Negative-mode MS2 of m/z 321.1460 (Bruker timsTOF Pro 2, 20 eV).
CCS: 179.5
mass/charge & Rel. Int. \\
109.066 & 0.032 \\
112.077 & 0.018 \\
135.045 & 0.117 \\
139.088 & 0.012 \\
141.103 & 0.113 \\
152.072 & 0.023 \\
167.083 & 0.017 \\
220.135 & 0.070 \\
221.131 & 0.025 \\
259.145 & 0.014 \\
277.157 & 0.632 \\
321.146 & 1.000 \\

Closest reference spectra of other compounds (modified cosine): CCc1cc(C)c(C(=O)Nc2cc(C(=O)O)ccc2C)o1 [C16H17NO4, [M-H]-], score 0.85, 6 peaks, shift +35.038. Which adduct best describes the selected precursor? [M-H]-. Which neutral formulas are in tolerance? C22H20F2 (-0.1 ppm), C16H28ClFOS (-0.2 ppm), C16H22N2O5 (+1.3 ppm), C12H23F5N2S (+9.5 ppm); 38 CHNOPSFCl formulas within 10 ppm. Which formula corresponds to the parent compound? C16H22N2O5. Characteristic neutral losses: CO2 (carbon dioxide) to 277.157. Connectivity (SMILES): CCc1oc(C(=O)N2CC(C(=O)NC)CCC2C(=O)O)cc1C. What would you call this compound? (2S,5S)-1-(5-ethyl-4-methylfuran-2-carbonyl)-5-(methylcarbamoyl)piperidine-2-carboxylic acid.
